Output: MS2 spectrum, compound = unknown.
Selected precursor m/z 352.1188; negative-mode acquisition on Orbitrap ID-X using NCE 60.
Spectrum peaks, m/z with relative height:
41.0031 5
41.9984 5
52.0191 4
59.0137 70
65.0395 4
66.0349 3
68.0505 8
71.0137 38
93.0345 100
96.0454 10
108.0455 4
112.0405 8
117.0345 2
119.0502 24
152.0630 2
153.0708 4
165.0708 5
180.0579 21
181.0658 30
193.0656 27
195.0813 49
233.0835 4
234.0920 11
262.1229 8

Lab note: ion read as [M-H]-, so M = 352.1188 + 1.0073 = 353.1261 Da.
Only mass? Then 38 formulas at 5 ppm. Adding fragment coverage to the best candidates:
C10H17F2N7O5 +0.4 ppm, 100%
C20H19NO5 -0.7 ppm, 99%
C11H21FN5O5P -1.0 ppm, 97%
C14H20N5O4P +2.2 ppm, 99%
C13H16FN7O4 +3.7 ppm, 99%
Fragment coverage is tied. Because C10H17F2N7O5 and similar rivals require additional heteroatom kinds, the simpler C20H19NO5 is chosen (-0.7 ppm; RDBE 12).
Product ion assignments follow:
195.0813 C14H11O-, loss of C6H7NO4
181.0658 C13H9O-, loss of C7H9NO4
93.0345 C6H5O-, loss of C14H13NO4
71.0137 C3H3O2-, loss of C17H15NO3
59.0137 C2H3O2-, loss of C18H15NO3; acetate or sugar cross-ring ion
Substructure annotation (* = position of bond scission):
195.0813 *CC1c2ccccc2Oc2ccccc21
181.0658 *C1c2ccccc2Oc2ccccc21
71.0137 *CC(*)C(=O)O
59.0137 *C(*)C(=O)O
Chemical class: Organoheterocyclic compounds > Benzopyrans > 1-benzopyrans
The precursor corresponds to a C20H19NO5 species with structure O1c2ccccc2C(CC(N)(C(=O)O)C2CC2C(=O)O)c2ccccc21.
